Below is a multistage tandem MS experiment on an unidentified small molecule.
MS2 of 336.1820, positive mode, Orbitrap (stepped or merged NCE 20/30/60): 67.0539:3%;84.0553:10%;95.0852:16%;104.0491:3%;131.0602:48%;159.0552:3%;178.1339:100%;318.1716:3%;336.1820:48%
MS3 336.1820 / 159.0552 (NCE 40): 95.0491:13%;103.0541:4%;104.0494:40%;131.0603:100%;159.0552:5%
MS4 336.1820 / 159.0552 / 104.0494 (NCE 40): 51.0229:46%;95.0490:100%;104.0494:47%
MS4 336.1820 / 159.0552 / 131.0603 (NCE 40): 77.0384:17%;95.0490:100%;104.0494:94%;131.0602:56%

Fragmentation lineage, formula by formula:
C19H22N5O+, minus C10H15N3 gives C9H7N2O+, minus C2HNO gives C7H6N+
C19H22N5O+, minus C10H15N3 gives C9H7N2O+, minus CO gives C8H7N2+
Question: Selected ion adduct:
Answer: [M+H]+
Question: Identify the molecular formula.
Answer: C19H21N5O
Question: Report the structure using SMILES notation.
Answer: c1cccc2c(CC(=O)Nc3cc(C4CC5CCC4C5)[nH]n3)[nH]nc12
